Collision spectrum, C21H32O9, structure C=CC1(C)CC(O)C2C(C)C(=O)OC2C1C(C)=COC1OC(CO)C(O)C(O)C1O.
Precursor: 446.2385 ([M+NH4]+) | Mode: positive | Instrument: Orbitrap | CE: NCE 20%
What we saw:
mass=249.1488;height=69.7(C15H21O3+) mass=231.1384;height=100.0(C15H19O2+) mass=221.1541;height=28.5(C14H21O2+) mass=203.1433;height=87.8(C14H19O+) mass=191.1070;height=34.8(C12H15O2+) mass=185.1328;height=32.0(C14H17+) mass=175.1121;height=24.5(C12H15O+) mass=157.1013;height=41.4(C12H13+)
